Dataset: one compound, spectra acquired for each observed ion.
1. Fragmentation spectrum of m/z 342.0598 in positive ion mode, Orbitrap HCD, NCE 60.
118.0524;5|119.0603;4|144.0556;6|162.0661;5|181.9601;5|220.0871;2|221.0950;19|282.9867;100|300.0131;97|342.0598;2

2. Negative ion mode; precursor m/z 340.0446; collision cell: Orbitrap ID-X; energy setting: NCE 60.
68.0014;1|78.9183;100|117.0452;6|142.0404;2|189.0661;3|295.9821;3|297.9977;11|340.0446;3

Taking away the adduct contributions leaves 341.0525 from 342.0598 as [M+H]+; 341.0519 from 340.0446 as [M-H]-.
Formula	C17H16BrN3
Fragments	from the [M-H]- precursor, 297.9977 C14H9BrN3-, 78.9183 Br-
Name	2-(4-bromophenyl)-N-isopropyl-4-quinazolinamine
Smiles	CC(C)Nc1nc(-c2ccc(Br)cc2)nc2ccccc12
